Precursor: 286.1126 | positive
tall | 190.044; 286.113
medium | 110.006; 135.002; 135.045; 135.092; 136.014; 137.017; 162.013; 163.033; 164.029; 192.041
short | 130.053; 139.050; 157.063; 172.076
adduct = [M+H]+
formula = C14H15N5S
smiles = c1(N2CC(n3nc(C)cc3C)C2)ncnc2sccc12
instrument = Bruker timsTOF Pro 2
collision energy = stepped 20/40/60 eV
ccs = 167.4
